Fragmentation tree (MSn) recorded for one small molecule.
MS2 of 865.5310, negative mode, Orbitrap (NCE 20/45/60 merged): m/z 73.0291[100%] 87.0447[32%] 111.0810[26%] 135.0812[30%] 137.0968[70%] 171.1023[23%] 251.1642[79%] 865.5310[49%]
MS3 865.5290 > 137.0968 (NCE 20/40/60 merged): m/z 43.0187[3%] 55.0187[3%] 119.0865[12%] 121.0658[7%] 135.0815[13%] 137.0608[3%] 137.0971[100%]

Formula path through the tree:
C47H77O14- -(C38H64O13)-> C9H13O-
1. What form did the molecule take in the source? [M-H]-
2. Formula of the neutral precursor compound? C47H78O14
3. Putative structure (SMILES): COC1CCC(OC2CC(C3(C)CCC4(CC(O)C(C)C(C(C)C=C(C)C(=O)C(C)CC(C)C(=O)O)O4)O3)OC3(OC(C4OC(O)(CO)C(C)CC4C)CC3C)C2C)OC1C
4. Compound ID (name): Dianemycin
5. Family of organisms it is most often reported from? Streptomycetaceae
